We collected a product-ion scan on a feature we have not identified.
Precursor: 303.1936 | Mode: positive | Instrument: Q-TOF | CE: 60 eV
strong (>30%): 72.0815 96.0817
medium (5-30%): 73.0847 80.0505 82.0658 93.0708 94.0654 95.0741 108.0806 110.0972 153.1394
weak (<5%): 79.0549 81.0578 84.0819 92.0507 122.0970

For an [M+H]+ ion, the uncharged species has mass 303.1936 - 1.0073 = 302.1863 Da.
10 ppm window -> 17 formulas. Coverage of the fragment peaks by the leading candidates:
C12H23FN6O2 -1.1 ppm, 96%
C15H22N6O +2.7 ppm, 96%
C13H27N4O2P -2.8 ppm, 96%
Fragment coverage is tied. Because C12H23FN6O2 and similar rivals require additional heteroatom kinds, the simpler C15H22N6O is chosen (+2.7 ppm; RDBE 8).
Assigned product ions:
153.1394 C9H17N2+, loss of C6H6N4O
110.0972 C7H12N+, loss of C8H11N5O
96.0817 C6H10N+, loss of C9H13N5O
94.0654 C6H8N+, loss of C9H15N5O
82.0658 C5H8N+, loss of C10H15N5O
80.0505 C5H6N+, loss of C10H17N5O
72.0815 C4H10N+, loss of C11H13N5O
Identified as CN1CCC2CCC(C1)N2Cc1nnc2c(=O)n(C)ccn12 (molecular formula C15H22N6O).
